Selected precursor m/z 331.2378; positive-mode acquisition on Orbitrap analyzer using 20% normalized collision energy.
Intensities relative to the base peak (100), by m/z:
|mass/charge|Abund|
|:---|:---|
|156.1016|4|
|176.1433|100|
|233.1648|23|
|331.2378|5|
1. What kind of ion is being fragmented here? [M+H]+
2. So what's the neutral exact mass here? 330.2307
3. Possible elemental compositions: C20H30N2O2 (-0.6 ppm), C13H30N8S (-2.7 ppm), C15H30F4N2O (+3.3 ppm); 7 CHNOPSFCl formulas within 5 ppm
4. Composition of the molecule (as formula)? C20H30N2O2
5. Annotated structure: C(C(=O)NCC(=O)N1CCCC1CCc1ccccc1)C(C)(C)C
